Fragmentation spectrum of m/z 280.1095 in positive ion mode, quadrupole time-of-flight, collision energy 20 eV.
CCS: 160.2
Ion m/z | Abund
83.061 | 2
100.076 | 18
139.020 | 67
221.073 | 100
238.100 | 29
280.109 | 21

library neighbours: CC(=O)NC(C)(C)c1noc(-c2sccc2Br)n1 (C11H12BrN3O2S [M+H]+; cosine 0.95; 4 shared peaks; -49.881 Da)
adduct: [M+H]+
neutral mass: 279.1019
formula: C13H14FN3O3
smiles: CC(=O)NC(C)(C)c1noc(-c2ccc(O)cc2F)n1
